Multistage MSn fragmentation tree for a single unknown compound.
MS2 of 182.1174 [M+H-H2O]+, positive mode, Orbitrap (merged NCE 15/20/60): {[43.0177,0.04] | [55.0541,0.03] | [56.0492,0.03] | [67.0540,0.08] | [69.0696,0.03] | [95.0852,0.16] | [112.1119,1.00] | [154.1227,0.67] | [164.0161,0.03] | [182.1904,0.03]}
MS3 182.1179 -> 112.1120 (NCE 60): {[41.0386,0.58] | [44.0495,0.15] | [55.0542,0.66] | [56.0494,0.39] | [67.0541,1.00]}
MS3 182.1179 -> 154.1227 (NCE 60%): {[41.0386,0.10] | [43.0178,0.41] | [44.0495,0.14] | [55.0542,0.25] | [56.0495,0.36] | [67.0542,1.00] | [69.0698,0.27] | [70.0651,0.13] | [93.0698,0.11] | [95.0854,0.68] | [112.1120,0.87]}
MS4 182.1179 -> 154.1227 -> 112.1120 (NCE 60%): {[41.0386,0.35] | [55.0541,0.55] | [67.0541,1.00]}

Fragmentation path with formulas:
C10H16NO2+ -(C3H2O2)-> C7H14N+
C10H16NO2+ -(CO)-> C9H16NO+ -(C2H2O)-> C7H14N+
formula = C10H17NO3
smiles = CC(=O)NC1(C(=O)O)CCCCCC1
